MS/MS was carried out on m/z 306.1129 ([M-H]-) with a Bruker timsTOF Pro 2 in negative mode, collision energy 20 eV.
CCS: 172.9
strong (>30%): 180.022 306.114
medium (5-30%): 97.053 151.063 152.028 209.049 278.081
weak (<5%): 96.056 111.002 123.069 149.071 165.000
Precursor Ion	C14H17ClN5O-
Formula	C14H18ClN5O
Rdbe	8
Smiles	CCn1ncnc1CNC(=O)NC(C)c1ccc(Cl)cc1
